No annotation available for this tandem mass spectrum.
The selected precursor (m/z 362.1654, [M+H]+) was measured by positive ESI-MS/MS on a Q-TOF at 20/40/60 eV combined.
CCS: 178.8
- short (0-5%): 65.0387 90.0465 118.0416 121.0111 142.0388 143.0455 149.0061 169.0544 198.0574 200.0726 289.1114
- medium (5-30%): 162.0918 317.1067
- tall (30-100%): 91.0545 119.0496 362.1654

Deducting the [M+H]+ adduct from the precursor gives 362.1654 - 1.0073 = 361.1581 Da.
Mass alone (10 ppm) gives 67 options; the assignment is C17H23N5O2S, error +2.4 ppm, RDBE 9.
So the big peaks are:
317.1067 C15H17N4O2S+, loss of dimethylamine or ethylamine (C2H7N)
162.0918 C10H12NO+, loss of C7H12N4OS
149.0061 C8H5OS+, loss of C9H19N5O
119.0496 C8H7O+, loss of C9H17N5OS
91.0545 C7H7+, loss of C10H17N5O2S; benzyl/tropylium
Substructures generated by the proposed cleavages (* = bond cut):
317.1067 *C(=O)c1cccc(CSc2nnc(N3CCOCC3)n2C)c1
162.0918 *Cc1cccc(C(=O)N(C)C)c1
149.0061 *SCc1cccc(C(*)=O)c1
119.0496 *Cc1cccc(C(*)=O)c1
These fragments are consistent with N,N-dimethyl-3-({[4-methyl-5-(morpholin-4-yl)-4H-1,2,4-triazol-3-yl]sulfanyl}methyl)benzamide, C17H23N5O2S (CN(C)C(=O)c1cccc(CSc2nnc(N3CCOCC3)n2C)c1).
